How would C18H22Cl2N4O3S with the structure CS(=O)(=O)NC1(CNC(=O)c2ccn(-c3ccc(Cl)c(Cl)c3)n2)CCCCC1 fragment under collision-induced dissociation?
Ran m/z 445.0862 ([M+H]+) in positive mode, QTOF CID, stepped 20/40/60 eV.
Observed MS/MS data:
strong (>30%): 238.978 350.083 [C17H18Cl2N3O+]
medium (5-30%): 95.086 [C7H11+] 176.014 256.005 [C10H8Cl2N3O+]
weak (<5%): 257.001
